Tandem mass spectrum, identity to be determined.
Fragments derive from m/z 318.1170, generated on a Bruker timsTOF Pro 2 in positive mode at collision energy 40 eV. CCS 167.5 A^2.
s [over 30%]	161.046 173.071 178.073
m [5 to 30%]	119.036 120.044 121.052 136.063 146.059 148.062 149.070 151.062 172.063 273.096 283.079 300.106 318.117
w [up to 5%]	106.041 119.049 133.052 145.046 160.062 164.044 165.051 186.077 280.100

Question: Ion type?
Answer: [M+H]+
Question: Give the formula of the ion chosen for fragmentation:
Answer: C15H14F2N5O+
Question: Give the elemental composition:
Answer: C15H13F2N5O
Question: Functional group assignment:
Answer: alcohol, aniline nitrogen, benzene ring, pyrrolidine, imidazole, pyrimidine, aryl fluoride
Question: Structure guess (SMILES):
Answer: OC1CC(c2cc(F)ccc2F)N(c2ncnc3nc[nH]c23)C1
